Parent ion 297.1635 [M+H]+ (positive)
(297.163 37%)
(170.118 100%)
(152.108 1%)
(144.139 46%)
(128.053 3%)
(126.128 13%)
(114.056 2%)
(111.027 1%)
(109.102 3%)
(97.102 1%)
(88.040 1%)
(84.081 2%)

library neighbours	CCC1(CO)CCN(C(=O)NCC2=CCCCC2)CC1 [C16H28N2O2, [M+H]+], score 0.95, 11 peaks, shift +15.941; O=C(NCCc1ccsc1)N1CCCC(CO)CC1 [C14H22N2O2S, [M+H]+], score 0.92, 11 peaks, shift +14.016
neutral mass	296.1558
formula	C15H24N2O2S
smiles	CCC1(CO)CCN(C(=O)NCCc2ccsc2)CC1
instrument	Bruker timsTOF Pro 2
collision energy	20 eV
ccs	168.9
